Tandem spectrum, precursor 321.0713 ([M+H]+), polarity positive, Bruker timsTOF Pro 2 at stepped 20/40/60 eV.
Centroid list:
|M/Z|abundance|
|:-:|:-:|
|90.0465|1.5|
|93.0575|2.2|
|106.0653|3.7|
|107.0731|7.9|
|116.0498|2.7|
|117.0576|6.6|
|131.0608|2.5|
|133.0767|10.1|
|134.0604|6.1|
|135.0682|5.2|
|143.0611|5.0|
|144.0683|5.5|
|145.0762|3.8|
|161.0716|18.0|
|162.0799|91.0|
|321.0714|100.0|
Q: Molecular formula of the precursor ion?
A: C15H14FN2O3S+
Q: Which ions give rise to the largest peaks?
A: 145.0762 C9H9N2+, 144.0683 C9H8N2+, 135.0682 C8H9NO+, 134.0604 C8H8NO+, 117.0576 C8H7N+, 107.0731 C7H9N+, 106.0653 C7H8N+
Q: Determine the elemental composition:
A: C15H13FN2O3S
Q: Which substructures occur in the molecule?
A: lactam, aniline nitrogen, sulfonamide, benzene ring, aryl fluoride
Q: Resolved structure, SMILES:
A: O=C1CCc2cc(NS(=O)(=O)c3ccccc3F)ccc2N1
